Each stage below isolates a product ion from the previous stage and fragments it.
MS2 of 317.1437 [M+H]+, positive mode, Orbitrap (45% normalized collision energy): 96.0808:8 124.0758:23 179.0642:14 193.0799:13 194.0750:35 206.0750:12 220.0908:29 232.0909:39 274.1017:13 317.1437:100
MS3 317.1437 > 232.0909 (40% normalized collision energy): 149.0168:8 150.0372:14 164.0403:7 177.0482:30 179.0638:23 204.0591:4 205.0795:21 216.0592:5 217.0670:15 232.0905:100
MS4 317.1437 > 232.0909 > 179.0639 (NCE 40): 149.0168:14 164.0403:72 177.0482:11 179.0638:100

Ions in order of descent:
C16H21N4OS+ -(C4H7NO)-> C12H14N3S+ -(C3H3N)-> C9H11N2S+
FORMULA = C16H20N4OS
SMILES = CCc1nc(N2CCN3C(=O)CCC3C2)c2scc(C)c2n1
NAME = 2-{2-ethyl-7-methylthieno[3,2-d]pyrimidin-4-yl}-octahydropyrrolo[1,2-a]pyrazin-6-one
